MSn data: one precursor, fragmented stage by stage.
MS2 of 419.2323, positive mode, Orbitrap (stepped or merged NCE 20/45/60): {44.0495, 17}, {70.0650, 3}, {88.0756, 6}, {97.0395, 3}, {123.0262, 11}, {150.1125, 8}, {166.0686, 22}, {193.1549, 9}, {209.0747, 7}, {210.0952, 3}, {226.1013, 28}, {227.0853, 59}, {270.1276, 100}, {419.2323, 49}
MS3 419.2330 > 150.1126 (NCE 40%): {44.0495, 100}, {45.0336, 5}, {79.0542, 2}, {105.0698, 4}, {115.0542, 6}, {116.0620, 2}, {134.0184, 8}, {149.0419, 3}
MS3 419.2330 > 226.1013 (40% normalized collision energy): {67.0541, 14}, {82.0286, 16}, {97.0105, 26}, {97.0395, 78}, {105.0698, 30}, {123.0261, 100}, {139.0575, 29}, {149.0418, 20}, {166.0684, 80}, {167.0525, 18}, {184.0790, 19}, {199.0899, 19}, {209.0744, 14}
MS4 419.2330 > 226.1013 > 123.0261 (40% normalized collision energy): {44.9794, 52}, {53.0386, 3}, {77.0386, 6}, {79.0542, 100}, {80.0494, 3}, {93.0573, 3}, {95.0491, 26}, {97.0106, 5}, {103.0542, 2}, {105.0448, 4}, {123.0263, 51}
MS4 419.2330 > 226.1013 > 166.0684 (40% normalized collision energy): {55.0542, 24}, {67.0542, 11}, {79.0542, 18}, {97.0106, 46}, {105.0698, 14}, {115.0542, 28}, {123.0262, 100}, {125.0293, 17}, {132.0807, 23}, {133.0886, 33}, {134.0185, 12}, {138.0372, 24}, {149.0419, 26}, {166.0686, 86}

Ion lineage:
C18H35N4O5S+ -(C12H19N3O2S)-> C6H16NO3+
C18H35N4O5S+ -(C8H19NO4)-> C10H16N3OS+ -(C3H9N3O)-> C7H7S+
C18H35N4O5S+ -(C8H19NO4)-> C10H16N3OS+ -(CH4N2O)-> C9H12NS+
- Which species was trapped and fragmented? [M+H]+
- Composition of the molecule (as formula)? C18H34N4O5S
- Predicted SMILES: NCCOCCOCCOCCNC(=O)CCCCC1SCC2NC(=O)NC21
- Which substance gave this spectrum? Biotin-PEG3-Amine
